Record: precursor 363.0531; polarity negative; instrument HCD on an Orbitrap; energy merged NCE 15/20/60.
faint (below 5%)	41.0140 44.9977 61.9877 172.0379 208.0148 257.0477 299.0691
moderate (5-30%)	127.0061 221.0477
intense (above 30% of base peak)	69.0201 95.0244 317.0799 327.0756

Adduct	[M+Cl]-
Formula	C15H13ClN6O
Smiles	O=C(Nc1ccc(Cl)cn1)C(Cc1ccccc1)n1cnnn1
